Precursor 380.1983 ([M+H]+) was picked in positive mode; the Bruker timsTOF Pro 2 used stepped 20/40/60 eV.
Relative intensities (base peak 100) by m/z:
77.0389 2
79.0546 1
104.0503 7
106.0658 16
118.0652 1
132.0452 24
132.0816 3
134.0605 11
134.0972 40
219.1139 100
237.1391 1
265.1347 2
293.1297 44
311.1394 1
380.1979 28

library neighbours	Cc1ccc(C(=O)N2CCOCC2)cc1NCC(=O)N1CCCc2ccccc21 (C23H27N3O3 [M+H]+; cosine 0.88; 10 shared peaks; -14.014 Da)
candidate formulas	C12H23F6N7 (-2.3 ppm), C22H25N3O3 (+3.8 ppm), C19H29ClF3NO (+5.4 ppm); 57 CHNOPSFCl formulas within 10 ppm
formula	C22H25N3O3
fragments	293.1297 C18H17N2O2+; 219.1139 C12H15N2O2+; 134.0972 C9H12N+; 134.0605 C8H8NO+; 132.0452 C8H6NO+; 106.0658 C7H8N+; 104.0503 C7H6N+
smiles	O=C(c1cccc(NCC(=O)N2c3ccccc3CC2C)c1)N1CCOCC1
name	1-(2-methyl-2,3-dihydro-1H-indol-1-yl)-2-{[3-(morpholine-4-carbonyl)phenyl]amino}ethan-1-one
